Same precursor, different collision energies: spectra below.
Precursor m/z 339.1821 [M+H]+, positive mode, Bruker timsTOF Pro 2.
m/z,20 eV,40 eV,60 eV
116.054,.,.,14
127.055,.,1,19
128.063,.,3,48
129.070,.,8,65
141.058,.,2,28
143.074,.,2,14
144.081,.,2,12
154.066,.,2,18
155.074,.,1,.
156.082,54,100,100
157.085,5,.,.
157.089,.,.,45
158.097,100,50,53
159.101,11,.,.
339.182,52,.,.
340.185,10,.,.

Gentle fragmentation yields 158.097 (C11H12N+) as the main ion, while stronger fragmentation makes 156.082 (C11H10N+) the main ion.
1. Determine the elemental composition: C19H22N4O2
2. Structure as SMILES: Cc1ccc2ncc(CN3CC(C)OC(c4nnc(C)o4)C3)cc2c1
